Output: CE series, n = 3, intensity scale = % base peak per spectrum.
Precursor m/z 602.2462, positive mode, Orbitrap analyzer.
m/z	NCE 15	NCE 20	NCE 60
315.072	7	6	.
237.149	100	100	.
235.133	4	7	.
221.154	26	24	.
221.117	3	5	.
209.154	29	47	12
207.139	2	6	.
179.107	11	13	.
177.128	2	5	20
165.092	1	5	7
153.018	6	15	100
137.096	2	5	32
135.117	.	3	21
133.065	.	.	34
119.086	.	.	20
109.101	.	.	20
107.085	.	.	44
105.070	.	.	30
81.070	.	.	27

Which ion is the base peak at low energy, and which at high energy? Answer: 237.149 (C14H21O3+) and 153.018 (C7H5O4+), respectively.
1. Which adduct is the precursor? [M+NH4]+
2. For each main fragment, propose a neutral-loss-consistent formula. 237.149 C14H21O3+, 221.154 C14H21O2+, 209.154 C13H21O2+, 179.107 C11H15O2+, 177.128 C12H17O+, 153.018 C7H5O4+, 137.096 C9H13O+, 133.065 C9H9O+
3. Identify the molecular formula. C27H36O14
4. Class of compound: Benzenoids > Benzene and substituted derivatives > Benzoic acids and derivatives
5. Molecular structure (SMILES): CC(C)(O)C=C1C(=O)C(C)(C)C(=O)C(C)(C)C1(O)OC1OC(COC(=O)c2cc(O)c(O)c(O)c2)C(O)C(O)C1O
